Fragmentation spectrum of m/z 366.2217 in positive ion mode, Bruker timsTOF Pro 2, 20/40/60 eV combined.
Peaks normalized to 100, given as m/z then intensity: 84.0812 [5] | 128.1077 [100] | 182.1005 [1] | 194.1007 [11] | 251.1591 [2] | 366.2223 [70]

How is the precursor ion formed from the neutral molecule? [M+H]+
Anyone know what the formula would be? C19H31N3O2S
Best-matching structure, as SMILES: CC(C)(C(=O)NCCc1nc(C2CCCCC2)cs1)N1CCOCC1
